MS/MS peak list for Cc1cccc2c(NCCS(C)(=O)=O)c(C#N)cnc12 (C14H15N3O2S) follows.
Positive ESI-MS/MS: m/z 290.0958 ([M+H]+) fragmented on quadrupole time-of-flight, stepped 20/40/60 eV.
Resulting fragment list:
|mz|Relative intensity|assignment|
|---:|---:|---:|
|155.061|9|C10H7N2+|
|158.084|11|C10H10N2+|
|168.062|8||
|182.075|7||
|183.083|27||
|195.084|13||
|210.103|86|C13H12N3+|
|290.097|100|C14H16N3O2S+|
Ion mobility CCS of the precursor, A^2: 167.0
